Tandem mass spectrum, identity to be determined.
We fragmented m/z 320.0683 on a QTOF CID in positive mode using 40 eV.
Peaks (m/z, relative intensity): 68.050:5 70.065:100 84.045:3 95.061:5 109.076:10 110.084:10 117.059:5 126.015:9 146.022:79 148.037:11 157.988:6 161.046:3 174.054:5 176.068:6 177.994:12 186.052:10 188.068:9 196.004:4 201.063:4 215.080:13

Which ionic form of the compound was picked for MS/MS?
[M+H]+
Precursor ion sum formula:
C12H13F3N3O2S+
Can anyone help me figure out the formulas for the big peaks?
148.037 C6H5F3N+, 146.022 C6H3F3N+, 70.065 C4H8N+
Note: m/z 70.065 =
C4H8N+
Formula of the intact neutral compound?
C12H12F3N3O2S
In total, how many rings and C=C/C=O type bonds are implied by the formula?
7
Groups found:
nitrile; sulfonamide; pyridine; trifluoromethyl
Propose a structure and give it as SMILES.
N#CCCN(C1CC1)S(=O)(=O)c1ccc(C(F)(F)F)cn1
Compound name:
N-(2-cyanoethyl)-N-cyclopropyl-5-(trifluoromethyl)pyridine-2-sulfonamide
